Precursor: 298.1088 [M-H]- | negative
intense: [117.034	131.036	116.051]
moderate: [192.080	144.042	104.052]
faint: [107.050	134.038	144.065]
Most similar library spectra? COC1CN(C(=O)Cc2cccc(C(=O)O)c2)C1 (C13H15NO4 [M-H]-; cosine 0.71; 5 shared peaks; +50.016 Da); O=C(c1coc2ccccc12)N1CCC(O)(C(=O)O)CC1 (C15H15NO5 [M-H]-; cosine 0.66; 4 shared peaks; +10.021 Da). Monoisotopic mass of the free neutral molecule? 299.1158. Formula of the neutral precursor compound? C17H17NO4. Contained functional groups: carboxylic acid, amide, methoxy, benzene ring. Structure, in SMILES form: O(C)C(C(=O)NCc1ccc(C(=O)O)cc1)c1ccccc1. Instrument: Bruker timsTOF Pro 2. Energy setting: 60 eV. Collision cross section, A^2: 185.1.
